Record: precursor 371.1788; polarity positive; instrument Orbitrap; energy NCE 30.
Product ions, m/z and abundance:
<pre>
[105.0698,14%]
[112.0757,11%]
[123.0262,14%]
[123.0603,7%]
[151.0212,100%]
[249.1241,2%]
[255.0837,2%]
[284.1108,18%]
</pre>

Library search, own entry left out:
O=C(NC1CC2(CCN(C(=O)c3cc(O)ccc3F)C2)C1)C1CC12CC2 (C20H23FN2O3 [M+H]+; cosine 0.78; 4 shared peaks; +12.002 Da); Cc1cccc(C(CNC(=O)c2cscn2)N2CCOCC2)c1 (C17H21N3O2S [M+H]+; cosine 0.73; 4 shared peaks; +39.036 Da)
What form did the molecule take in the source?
[M+H]+
Q: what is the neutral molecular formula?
C21H26N2O2S
Major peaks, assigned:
284.1108 C17H18NOS+; 151.0212 C8H7OS+; 123.0262 C7H7S+; 112.0757 C6H10NO+; 105.0698 C8H9+
Functional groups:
amide; tertiary amine; benzene ring; morpholine; thiophene
Report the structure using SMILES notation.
Cc1cccc(C(CNC(=O)c2sccc2C2CC2)N2CCOCC2)c1
